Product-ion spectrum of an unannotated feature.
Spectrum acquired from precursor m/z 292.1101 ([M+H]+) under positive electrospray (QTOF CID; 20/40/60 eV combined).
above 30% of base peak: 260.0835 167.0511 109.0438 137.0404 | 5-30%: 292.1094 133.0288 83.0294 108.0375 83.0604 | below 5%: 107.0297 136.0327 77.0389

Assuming [M+H]+, subtracting the adduct gives 292.1101 - 1.0073 = 291.1028 Da for the neutral.
Got 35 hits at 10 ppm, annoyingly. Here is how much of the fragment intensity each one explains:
C11H15F2N3O4 -0.8 ppm, 96%
C14H14FN3O3 +3.1 ppm, 100%
C9H15ClFN7O +6.0 ppm, 100%
C8H15FN7O2P +6.7 ppm, 100%
Coverage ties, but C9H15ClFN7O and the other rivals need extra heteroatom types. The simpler C14H14FN3O3 is right (+3.1 ppm; RDBE 9).
Fragment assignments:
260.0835 C13H11FN3O2+, loss of methanol (CH4O)
167.0511 C9H8FO2+, loss of C5H7N3O
137.0404 C8H6FO+, loss of C6H9N3O2
133.0288 C8H5O2+, loss of C6H10FN3O
109.0438 C7H6F+, loss of C7H9N3O3; fluorobenzyl
108.0375 C7H5F+, loss of C7H10N3O3
83.0604 C4H7N2+, loss of C10H8FNO3
Structural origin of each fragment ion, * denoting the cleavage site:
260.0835 *C(=O)c1ccc(F)c(CNC(=O)c2ccnn2C)c1
167.0511 *Cc1cc(C(=O)OC)ccc1F
137.0404 *Cc1cc(C(*)=O)ccc1F
133.0288 *c1ccc(C(=O)OC)cc1*
Match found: C14H14FN3O3 / COC(=O)c1ccc(F)c(CNC(=O)c2ccnn2C)c1
